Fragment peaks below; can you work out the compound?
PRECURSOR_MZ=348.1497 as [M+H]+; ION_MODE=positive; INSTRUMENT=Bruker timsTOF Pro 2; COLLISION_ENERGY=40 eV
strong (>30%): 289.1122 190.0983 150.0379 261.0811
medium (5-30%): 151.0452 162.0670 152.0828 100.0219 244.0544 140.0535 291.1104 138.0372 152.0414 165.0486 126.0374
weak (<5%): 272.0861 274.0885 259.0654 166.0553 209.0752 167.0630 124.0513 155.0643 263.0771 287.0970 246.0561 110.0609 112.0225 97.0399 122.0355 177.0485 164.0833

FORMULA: C16H21N5O2S
RDBE: 9
NAME: N-[1-(4-ethyl-3-oxo-3,4-dihydropyrazin-2-yl)-3-(4-methyl-1,3-thiazol-2-yl)pyrrolidin-3-yl]acetamide
SMILES: CCn1ccnc(N2CCC(NC(C)=O)(c3nc(C)cs3)C2)c1=O
